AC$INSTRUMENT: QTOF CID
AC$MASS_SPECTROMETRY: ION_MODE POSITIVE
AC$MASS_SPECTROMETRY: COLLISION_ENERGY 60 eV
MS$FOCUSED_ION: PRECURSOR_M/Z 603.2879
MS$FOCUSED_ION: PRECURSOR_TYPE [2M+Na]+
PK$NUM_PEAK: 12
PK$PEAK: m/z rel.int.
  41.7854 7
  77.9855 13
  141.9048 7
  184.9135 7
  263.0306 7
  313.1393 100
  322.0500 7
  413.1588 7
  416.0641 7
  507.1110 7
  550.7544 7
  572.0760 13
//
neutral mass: 290.1491
formula: C13H18N6O2
smiles: CCn1nccc1C1OCCC1NC(=O)c1ncn(C)n1
name: N-[(2S,3S)-2-(1-ethyl-1H-pyrazol-5-yl)oxolan-3-yl]-1-methyl-1H-1,2,4-triazole-3-carboxamide
